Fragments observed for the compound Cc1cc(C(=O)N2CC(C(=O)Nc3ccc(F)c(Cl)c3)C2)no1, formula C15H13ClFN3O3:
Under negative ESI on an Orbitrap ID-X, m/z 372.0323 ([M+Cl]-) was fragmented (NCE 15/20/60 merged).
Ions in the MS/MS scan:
S (> 30 %): 82.030 [C4H4NO-], 336.056 [C15H12ClFN3O3-]
M (5–30 %): 198.013 [C9H6ClFNO-]
W (≤ 5 %): 41.003 [C2HO-], 372.031
